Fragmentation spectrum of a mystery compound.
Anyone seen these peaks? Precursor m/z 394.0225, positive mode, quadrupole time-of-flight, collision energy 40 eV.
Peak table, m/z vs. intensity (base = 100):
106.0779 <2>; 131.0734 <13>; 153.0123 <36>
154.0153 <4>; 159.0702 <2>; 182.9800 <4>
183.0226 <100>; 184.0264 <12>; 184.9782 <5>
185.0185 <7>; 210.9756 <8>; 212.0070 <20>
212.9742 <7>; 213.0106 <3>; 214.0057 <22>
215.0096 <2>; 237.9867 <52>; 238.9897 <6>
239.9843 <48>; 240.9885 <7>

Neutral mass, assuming [M+H]+: 394.0225 - 1.0073 = 393.0152 Da.
Allowing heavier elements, C16H16BrN3O2S fits at +1.4 ppm (RDBE 10).
Going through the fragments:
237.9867 C10H9BrNO+, loss of C6H8N2OS
212.0070 C9H11BrN+, loss of C7H6N2O2S
183.0226 C7H7N2O2S+, loss of C9H10BrN
182.9800 C8H8Br+, loss of C8H9N3O2S
153.0123 C6H5N2OS+, loss of C10H12BrNO
131.0734 C9H9N+, loss of C7H8BrN2O2S
Pretty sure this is C1OCCc2nc(NC(=O)N3Cc4ccc(C)c(Br)c4C3)sc21 - formula checks out as C16H16BrN3O2S.
